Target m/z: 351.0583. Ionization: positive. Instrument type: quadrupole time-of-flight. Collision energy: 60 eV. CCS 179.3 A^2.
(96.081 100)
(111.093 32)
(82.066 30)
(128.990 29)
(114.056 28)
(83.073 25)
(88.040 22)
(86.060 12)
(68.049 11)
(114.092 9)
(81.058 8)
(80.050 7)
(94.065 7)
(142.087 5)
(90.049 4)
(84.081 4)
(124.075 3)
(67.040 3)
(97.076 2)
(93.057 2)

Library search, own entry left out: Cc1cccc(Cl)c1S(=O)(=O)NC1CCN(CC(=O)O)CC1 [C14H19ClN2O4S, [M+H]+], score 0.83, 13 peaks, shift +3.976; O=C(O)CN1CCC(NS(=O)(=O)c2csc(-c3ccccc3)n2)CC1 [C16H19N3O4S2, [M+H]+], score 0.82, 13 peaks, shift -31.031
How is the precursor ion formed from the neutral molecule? [M+H]+
Which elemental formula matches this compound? C13H16ClFN2O4S
Connectivity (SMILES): c1c(F)cc(Cl)cc1S(=O)(=O)NC1CCN(CC(=O)O)CC1
